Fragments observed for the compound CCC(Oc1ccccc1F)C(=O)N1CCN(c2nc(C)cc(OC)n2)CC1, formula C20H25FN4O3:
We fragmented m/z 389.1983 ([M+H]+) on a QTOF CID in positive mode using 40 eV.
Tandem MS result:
125.0403 37
150.0666 21
152.0823 100
153.0731 49
164.0823 59
166.0978 76
235.1197 22
263.1509 23
CCS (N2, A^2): 184.8
